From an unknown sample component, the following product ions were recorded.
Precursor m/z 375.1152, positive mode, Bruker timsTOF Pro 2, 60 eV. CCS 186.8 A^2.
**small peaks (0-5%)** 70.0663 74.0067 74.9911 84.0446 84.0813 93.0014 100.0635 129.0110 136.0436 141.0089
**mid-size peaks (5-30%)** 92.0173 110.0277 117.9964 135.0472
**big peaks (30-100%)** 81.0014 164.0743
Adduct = [M+H]+
Formula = C16H23ClN2O4S
Smiles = CC(CNC(=O)N1CCS(=O)(=O)CCC1C)Oc1ccc(Cl)cc1
